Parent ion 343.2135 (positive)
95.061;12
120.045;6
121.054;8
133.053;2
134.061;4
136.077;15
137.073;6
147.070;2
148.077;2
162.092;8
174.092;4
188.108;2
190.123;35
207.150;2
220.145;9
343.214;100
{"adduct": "[M+H]+", "candidate_formulas": "C19H26N4O2 (+1.9 ppm), C18H30O6 (+5.8 ppm), C15H22N10 (+9.7 ppm); 35 CHNOPSFCl formulas within 10 ppm", "formula": "C19H26N4O2", "fragments": "190.123 C12H16NO+; 136.077 C8H10NO+; 95.061 C5H7N2+", "rdbe": "9", "smiles": "COc1ccccc1N1CCC(NC(=O)CCc2cnn(C)c2)CC1", "instrument": "Bruker timsTOF Pro 2", "collision_energy": "20/40/60 eV combined", "ccs": "181.1"}
